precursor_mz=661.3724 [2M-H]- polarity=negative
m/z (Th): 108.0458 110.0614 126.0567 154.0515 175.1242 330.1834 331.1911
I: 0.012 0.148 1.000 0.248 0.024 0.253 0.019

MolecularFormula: C18H25N3O3. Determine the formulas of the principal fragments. 330.1834 C18H24N3O3-, 154.0515 C7H8NO3-, 126.0567 C6H8NO2-. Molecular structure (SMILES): Cc1cccc(N2CCN(C(=O)CN3CCCC3C(=O)O)CC2)c1. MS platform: Bruker timsTOF Pro 2. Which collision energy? 60 eV. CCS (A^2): 253.4.
